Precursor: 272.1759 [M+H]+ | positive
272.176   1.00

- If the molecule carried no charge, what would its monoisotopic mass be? 271.1685
- Candidate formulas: C8H23ClFN7 (-0.5 ppm), C16H21N3O (+0.6 ppm), C13H22FN3O2 (-3.6 ppm)
- Which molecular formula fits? C16H21N3O
- MS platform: Orbitrap ID-X
- Collision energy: NCE 20
